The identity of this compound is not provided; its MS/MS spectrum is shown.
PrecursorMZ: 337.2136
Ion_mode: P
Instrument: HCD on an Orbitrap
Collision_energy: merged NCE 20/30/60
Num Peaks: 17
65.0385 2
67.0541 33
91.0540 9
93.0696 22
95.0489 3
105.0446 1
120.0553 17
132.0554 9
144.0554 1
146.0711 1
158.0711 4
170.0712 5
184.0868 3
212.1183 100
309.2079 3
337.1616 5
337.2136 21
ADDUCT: [M+H]+
FORMULA: C19H24N6
GROUPS: aniline nitrogen; nitrile; pyridine; piperidine; pyrrolidine
SMILES: CC(C)(C)c1cn(C2CC3CCC(C2)N3c2cccc(C#N)n2)nn1
